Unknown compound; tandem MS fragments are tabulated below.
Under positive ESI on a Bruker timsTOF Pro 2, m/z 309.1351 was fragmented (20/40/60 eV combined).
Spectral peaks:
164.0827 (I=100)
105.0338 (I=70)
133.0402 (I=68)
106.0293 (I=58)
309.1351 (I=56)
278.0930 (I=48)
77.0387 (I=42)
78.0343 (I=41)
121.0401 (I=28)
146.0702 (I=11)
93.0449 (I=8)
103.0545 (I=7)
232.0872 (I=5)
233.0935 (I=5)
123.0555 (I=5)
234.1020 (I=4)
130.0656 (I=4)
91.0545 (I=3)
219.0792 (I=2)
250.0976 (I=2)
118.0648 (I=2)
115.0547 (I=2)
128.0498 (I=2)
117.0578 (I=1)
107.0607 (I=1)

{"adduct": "[M+H]+", "formula": "C17H16N4O2", "smiles": "CNC(=O)c1cccnc1NCc1cc(-c2ccccc2)on1"}
